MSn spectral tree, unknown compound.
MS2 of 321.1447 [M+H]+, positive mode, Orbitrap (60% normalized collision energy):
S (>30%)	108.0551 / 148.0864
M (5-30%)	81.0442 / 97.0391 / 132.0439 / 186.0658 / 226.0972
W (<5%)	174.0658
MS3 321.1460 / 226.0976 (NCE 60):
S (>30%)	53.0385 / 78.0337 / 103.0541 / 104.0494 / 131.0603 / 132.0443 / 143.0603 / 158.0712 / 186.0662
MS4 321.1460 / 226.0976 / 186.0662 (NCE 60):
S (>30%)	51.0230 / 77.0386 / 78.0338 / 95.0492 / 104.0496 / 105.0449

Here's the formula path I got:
C17H17N6O+, minus C4H5N3 gives C13H12N3O+, minus C3H4 gives C10H8N3O+
Anyone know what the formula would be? C17H16N6O
Compound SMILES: O=c1ccc(-c2ccncc2)nn1CC1CN(c2ncccn2)C1
